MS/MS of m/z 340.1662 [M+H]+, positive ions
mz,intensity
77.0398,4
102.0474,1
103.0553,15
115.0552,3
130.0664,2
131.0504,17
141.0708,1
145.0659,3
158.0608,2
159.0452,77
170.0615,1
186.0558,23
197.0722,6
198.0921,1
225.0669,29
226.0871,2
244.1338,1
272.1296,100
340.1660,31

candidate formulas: C12H21N9OS (-0.2 ppm), C10H23FN7O3P (+1.5 ppm), C19H21N3O3 (+1.9 ppm), C15H25F3NO2P (+4.2 ppm); 44 CHNOPSFCl formulas within 10 ppm
formula: C19H21N3O3
fragments: 272.1296 C16H18NO3+; 225.0669 C13H9N2O2+; 186.0558 C11H8NO2+; 159.0452 C10H7O2+; 131.0504 C9H7O+
diagnostic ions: 77.0398 = phenyl
smiles: CCOC1(C)CN(C(=O)c2oc3ccccc3c2Cn2cccn2)C1
instrument: Bruker timsTOF Pro 2
collision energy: 20/40/60 eV combined
ccs: 183.5
